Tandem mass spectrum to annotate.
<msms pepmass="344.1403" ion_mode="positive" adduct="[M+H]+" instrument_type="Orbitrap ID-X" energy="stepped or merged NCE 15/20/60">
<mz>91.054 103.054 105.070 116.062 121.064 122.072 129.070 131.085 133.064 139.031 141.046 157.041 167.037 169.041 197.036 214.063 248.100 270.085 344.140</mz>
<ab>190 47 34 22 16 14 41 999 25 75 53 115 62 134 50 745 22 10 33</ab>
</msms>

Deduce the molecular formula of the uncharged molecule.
C20H22ClNO2
What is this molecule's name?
2-(4-chloro-3,5-dimethylphenoxy)-N-(1,2,3,4-tetrahydronaphthalen-1-yl)acetamide
2D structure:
Cc1cc(OCC(=O)NC2CCCc3ccccc32)cc(C)c1Cl
